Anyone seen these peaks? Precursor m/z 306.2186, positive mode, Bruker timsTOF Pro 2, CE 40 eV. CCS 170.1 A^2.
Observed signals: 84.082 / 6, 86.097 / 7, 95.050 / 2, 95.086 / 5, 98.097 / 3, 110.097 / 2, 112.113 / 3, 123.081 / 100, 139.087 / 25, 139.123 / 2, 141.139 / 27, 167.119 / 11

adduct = [M+H]+
neutral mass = 305.2103
precursor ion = C17H28N3O2+
fragments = 167.119 C9H15N2O+; 141.139 C8H17N2+; 139.087 C7H11N2O+; 123.081 C8H11O+; 98.097 C6H12N+; 95.086 C7H11+; 86.097 C5H12N+; 84.082 C5H10N+
formula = C17H27N3O2
rdbe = 6
groups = tertiary amine, urea, furan
smiles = Cc1cc(C(C)NC(=O)N2CCCN(C3CC3)CC2)c(C)o1
